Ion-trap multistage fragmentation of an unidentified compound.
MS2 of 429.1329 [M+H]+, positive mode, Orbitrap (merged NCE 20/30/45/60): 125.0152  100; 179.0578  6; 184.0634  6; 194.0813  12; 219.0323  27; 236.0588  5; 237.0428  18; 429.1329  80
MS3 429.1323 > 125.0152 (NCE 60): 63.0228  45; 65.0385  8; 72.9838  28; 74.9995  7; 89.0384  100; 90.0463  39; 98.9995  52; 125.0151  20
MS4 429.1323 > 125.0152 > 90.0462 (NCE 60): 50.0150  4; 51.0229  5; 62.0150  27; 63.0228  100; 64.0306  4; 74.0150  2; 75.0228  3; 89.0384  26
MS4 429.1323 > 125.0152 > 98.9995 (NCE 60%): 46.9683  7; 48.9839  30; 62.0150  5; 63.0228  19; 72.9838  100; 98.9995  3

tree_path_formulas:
C21H22ClN4O4+ -(C14H16N4O4)-> C7H6Cl+ -(Cl)-> C7H6+
C21H22ClN4O4+ -(C14H16N4O4)-> C7H6Cl+ -(C2H2)-> C5H4Cl+
{"formula": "C21H21ClN4O4", "smiles": "COc1ccc(C=NNC(=O)c2ccn(Cc3ccc(Cl)cc3)n2)c(OC)c1OC"}
